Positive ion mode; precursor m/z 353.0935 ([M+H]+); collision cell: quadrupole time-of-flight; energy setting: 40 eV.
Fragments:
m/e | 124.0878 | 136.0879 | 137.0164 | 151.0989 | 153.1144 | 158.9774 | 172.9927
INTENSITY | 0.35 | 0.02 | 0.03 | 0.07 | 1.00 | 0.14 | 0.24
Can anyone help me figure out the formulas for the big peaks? 172.9927 C8H7Cl2+, 158.9774 C7H5Cl2+, 153.1144 C7H13N4+, 137.0164 C8H6Cl+, 124.0878 C6H10N3+
Suggest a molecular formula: C16H18Cl2N4O
double_bond_equivalents: 9
Groups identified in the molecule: amide, benzene ring, piperidine, aryl chloride
Best-matching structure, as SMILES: O=C(CCc1ccc(Cl)cc1Cl)N1CCCC(c2nnc[nH]2)C1
Give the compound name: 3-(2,4-dichlorophenyl)-1-[3-(4H-1,2,4-triazol-3-yl)piperidin-1-yl]propan-1-one
